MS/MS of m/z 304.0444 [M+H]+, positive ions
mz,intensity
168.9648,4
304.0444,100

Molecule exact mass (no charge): 303.0371. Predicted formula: C14H14BrN3. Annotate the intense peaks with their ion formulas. 168.9648 C7H6Br+. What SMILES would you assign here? Brc1ccc(CNc2cc(C3CC3)ncn2)cc1. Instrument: Orbitrap ID-X. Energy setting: NCE 20%.
